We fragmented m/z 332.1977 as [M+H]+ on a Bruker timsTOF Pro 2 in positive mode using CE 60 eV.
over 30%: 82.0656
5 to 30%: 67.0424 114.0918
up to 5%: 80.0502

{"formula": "C18H25N3O3", "smiles": "COC1CC(C(=O)NCc2cccc(N3CCCC3=O)c2)N(C)C1"}
